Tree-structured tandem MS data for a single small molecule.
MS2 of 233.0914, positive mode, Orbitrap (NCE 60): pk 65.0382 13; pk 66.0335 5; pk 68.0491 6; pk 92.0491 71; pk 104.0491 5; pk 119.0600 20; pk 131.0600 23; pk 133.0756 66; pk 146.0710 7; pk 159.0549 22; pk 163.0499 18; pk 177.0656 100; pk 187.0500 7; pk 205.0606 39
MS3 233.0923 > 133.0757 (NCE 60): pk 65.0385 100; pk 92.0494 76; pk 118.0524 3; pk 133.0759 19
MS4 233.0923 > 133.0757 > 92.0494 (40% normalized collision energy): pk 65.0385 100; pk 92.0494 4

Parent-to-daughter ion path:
C12H13N2O3+ -(C4H4O3)-> C8H9N2+ -(C2H3N)-> C6H6N+
What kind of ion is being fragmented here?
[M+H]+
Write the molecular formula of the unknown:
C12H12N2O3
Please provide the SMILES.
CCn1c(=O)c(C)nc2cc(C(=O)O)ccc21
